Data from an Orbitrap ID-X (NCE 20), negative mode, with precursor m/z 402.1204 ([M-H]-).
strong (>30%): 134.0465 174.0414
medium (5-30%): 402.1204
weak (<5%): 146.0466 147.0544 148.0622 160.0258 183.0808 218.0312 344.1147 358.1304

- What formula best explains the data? C21H17N5O4
- Inferred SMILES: O=C(O)Cn1cnc2c(NC(=O)OC(c3ccccc3)c3ccccc3)ncnc21
